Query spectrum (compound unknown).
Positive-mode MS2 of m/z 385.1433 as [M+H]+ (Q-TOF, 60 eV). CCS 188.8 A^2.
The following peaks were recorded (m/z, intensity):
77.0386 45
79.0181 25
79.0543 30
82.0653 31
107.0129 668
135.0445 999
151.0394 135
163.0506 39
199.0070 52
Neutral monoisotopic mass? 384.1355
Parent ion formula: C17H25N2O6S+
Fragment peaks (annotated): 199.0070 C8H7O4S+; 135.0445 C8H7O2+; 107.0129 C6H3O2+
Neutral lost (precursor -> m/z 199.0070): C9H18N2O2
Formula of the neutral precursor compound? C17H24N2O6S
rdbe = 7
Predicted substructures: carboxylic acid; tertiary amine; sulfonamide; benzene ring; piperidine
SMILES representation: CCN(CC(=O)O)C1CCN(S(=O)(=O)c2ccc3c(c2)OCCO3)CC1
